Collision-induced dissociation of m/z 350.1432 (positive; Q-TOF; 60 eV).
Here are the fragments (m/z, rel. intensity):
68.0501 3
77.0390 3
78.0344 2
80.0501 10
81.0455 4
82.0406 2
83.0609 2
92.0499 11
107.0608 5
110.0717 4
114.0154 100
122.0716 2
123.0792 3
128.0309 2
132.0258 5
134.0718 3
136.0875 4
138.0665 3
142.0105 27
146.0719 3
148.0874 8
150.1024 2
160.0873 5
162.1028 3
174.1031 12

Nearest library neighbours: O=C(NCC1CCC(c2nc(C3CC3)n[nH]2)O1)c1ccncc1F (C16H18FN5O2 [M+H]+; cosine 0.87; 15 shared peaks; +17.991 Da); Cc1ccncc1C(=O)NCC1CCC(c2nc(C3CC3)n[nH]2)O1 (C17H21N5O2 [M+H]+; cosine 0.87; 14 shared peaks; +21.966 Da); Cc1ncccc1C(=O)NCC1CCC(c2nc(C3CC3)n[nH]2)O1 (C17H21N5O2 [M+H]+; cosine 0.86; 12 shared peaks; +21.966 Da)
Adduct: [M+H]+
Suggest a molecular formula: C16H17F2N5O2
Identify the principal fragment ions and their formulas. 174.1031 C10H12N3+; 160.0873 C9H10N3+; 148.0874 C8H10N3+; 142.0105 C6H2F2NO+; 136.0875 C7H10N3+; 114.0154 C5H2F2N+; 110.0717 C5H8N3+; 107.0608 C6H7N2+
Report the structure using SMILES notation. O=C(NCC1CCC(c2nc(C3CC3)n[nH]2)O1)c1ncc(F)cc1F
Identity: N-{[(2R,5S)-5-(3-cyclopropyl-1H-1,2,4-triazol-5-yl)oxolan-2-yl]methyl}-3,5-difluoropyridine-2-carboxamide
